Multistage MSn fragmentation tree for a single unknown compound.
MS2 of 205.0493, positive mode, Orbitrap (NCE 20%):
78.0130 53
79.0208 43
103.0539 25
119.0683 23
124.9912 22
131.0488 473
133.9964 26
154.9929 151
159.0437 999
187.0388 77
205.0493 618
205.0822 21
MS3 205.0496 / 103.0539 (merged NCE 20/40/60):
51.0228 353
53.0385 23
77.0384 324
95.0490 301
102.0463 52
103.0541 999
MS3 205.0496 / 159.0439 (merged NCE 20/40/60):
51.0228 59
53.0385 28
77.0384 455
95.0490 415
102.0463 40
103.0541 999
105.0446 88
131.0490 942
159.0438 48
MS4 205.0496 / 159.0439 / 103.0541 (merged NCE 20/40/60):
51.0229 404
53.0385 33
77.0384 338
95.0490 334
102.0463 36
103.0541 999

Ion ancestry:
C11H9O4+, minus C3H2O4 gives C8H7+
C11H9O4+, minus CH2O2 gives C10H7O2+, minus C2O2 gives C8H7+
1. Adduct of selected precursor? [M+H]+
2. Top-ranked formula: C11H8O4
3. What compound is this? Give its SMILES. C(=O)(O)c1oc(=O)c2ccccc2c1C
